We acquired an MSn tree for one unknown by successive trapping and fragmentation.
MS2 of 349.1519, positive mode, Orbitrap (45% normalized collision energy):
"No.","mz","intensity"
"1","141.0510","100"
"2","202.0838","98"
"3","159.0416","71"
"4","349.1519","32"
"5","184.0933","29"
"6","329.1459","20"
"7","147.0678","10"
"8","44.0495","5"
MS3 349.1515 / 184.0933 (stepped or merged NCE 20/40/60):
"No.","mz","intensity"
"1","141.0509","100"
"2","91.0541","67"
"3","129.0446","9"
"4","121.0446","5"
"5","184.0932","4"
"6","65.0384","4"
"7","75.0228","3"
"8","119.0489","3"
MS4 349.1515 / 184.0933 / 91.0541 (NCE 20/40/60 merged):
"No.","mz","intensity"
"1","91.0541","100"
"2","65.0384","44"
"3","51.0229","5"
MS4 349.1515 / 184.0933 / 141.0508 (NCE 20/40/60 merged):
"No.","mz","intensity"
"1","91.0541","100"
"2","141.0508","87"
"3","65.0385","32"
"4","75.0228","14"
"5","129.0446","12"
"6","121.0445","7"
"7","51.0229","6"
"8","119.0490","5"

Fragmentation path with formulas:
C19H20F3N2O+, minus C9H8FNO gives C10H12F2N+, minus C3H5F2N gives C7H7+
C19H20F3N2O+, minus C9H8FNO gives C10H12F2N+, minus C2H5N gives C8H7F2+
1. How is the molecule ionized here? [M+H]+
2. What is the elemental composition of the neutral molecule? C19H19F3N2O
3. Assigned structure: O=c1cccc2n1CC1CC2CN(Cc2cccc(C(F)(F)F)c2)C1
